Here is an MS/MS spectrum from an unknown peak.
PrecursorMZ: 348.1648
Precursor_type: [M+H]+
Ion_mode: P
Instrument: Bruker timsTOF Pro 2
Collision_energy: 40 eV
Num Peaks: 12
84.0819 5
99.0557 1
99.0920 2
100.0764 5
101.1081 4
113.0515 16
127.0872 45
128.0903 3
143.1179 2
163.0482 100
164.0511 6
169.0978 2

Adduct [M+H]+ -> M = 348.1648 - 1.0073 = 347.1575 Da
Only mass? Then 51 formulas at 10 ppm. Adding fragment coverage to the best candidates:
C15H24F2N3O2P +0.3 ppm, 99%
C14H20F3N5O2 +1.8 ppm, 99%
C14H23F2N5OS -4.6 ppm, 99%
Parsimony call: C14H20F3N5O2 (+1.8 ppm, RDBE 6) beats C15H24F2N3O2P, which covers the fragments equally but needs more heteroatom kinds.
Product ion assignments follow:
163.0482 C6H6F3N2+, loss of C8H15N3O2
127.0872 C6H11N2O+, loss of C8H10F3N3O
101.1081 C5H13N2+, loss of C9H8F3N3O2
100.0764 C5H10NO+, loss of C9H11F3N4O
84.0819 C5H10N+, loss of C9H11F3N4O2
Solution: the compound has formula C14H20F3N5O2 and SMILES CC(=O)N1CCCN(C(=O)NC(c2cnn(C)c2)C(F)(F)F)CC1.
